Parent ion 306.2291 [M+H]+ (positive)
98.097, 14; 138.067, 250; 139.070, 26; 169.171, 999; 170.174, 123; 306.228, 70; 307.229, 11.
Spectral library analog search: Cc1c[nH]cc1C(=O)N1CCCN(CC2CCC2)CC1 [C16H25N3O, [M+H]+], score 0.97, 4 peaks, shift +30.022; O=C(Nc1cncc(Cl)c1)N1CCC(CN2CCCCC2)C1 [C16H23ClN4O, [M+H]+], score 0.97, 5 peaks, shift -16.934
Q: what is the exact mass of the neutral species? 305.2216
Formula: C16H27N5O
Identify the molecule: N-(1,5-dimethyl-1H-pyrazol-3-yl)-3-[(piperidin-1-yl)methyl]pyrrolidine-1-carboxamide
SMILES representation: Cc1cc(NC(=O)N2CCC(CN3CCCCC3)C2)nn1C
Instrument: Bruker timsTOF Pro 2
Which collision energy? 20 eV
CCS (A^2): 173.1
